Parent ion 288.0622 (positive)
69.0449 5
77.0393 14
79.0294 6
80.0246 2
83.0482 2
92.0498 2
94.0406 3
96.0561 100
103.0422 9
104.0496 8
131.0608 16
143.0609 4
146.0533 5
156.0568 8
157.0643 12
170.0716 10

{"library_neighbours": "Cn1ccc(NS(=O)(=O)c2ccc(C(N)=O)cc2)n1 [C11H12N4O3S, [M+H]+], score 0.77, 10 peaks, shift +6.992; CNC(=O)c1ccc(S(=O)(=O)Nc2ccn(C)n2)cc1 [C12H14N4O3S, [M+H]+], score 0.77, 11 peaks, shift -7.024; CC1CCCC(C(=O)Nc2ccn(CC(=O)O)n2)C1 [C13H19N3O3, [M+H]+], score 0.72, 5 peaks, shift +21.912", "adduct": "[M+H]+", "neutral_mass": "287.0540", "candidate_formulas": "C11H11F2N3O2S (+3.2 ppm), C10H13ClF3NO3 (+4.6 ppm), C13H18ClNS2 (-7.0 ppm), C8H15FNO7P (-7.3 ppm), C9H15ClFNO6 (-7.9 ppm); 40 CHNOPSFCl formulas within 10 ppm", "formula": "C11H11F2N3O2S", "groups": "sulfonamide; benzene ring; pyrazole", "smiles": "O=S(=O)(Nc1ccn(CC(F)F)n1)c1ccccc1", "instrument": "Bruker timsTOF Pro 2", "collision_energy": "60 eV", "ccs": "157.8"}
